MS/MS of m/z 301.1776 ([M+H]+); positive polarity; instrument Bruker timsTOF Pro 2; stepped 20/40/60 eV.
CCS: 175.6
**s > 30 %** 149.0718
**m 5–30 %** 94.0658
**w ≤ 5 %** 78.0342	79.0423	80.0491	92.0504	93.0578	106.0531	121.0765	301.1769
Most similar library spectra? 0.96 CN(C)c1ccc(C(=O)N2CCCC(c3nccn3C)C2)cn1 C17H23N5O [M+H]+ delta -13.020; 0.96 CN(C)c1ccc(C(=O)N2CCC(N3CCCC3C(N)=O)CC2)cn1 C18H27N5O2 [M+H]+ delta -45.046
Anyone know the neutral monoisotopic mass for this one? 300.1699
Which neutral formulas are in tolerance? C15H20N6O (+1.5 ppm), C12H21FN6O2 (-2.3 ppm), C20H22F2 (+4.6 ppm), C11H26ClFN4O2 (-8.4 ppm); 22 CHNOPSFCl formulas within 10 ppm
What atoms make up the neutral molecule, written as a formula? C15H20N6O
Note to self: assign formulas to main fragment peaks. 149.0718 C8H9N2O+, 121.0765 C7H9N2+, 94.0658 C6H8N+
Top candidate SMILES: c1nc(C2CCCCN2C(=O)c2ccc(N(C)C)nc2)n[nH]1
